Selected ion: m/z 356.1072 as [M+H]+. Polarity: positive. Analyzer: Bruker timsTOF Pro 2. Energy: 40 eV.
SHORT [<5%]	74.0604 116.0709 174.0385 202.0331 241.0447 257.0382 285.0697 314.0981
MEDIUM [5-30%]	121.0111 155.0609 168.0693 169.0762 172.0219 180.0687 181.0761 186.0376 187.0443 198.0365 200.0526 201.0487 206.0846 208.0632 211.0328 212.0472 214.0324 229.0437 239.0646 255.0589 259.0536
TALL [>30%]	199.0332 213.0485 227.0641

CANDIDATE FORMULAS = C26H13NO (+0.6 ppm), C18H17N3O3S (+2.4 ppm), C14H21Cl2F2N3O (-8.6 ppm); 95 CHNOPSFCl formulas within 10 ppm
FORMULA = C18H17N3O3S
FRAGMENTS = 227.0641 C13H11N2S+, 214.0324 C12H8NOS+, 213.0485 C12H9N2S+, 201.0487 C11H9N2S+, 199.0332 C11H7N2S+
RDBE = 12
SMILES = CC(=O)N1CC(OCC(=O)Nc2sc(-c3ccccc3)cc2C#N)C1
